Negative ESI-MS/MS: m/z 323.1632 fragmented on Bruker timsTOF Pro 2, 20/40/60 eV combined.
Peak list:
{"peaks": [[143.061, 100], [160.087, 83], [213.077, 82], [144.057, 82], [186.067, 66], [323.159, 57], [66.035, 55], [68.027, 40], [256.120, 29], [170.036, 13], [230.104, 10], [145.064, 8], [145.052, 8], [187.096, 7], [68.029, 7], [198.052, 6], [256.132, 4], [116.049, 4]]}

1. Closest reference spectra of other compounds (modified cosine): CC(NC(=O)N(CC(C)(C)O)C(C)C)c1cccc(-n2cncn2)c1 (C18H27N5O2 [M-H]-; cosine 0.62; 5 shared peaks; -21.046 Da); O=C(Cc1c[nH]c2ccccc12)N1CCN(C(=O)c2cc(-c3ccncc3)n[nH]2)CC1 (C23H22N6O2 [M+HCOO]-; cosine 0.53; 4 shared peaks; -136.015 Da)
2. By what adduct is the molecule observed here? [M-H]-
3. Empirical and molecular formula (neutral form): C17H20N6O
4. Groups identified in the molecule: urea, benzene ring
5. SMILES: CC(NC(=O)NCCn1cccc1)c1cccc(-n2cncn2)c1
6. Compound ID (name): 3-[2-(1H-pyrrol-1-yl)ethyl]-1-{1-[3-(1H-1,2,4-triazol-1-yl)phenyl]ethyl}urea
